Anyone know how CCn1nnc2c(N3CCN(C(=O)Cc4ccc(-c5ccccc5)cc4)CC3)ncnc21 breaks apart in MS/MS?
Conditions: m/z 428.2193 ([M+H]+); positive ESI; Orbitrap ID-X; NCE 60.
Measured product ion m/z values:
70.065 [0.13] C4H8N+
108.055 [0.04]
135.066 [0.45]
136.087 [0.04]
163.098 [0.11]
167.085 [1.00] C13H11+
191.104 [0.41] C8H11N6+
234.146 [0.09] C10H16N7+
